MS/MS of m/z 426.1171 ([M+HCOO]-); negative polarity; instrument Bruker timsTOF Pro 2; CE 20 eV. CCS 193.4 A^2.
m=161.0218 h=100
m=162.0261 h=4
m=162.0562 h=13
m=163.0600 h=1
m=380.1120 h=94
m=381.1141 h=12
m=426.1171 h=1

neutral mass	381.1188
formula	C19H18F3NO4
fragments	380.1120 C19H17F3NO4-, 162.0562 C9H8NO2-, 161.0218 C7H4F3O-
smiles	O=C1CCc2ccc(OCC(O)COc3ccccc3C(F)(F)F)cc2N1
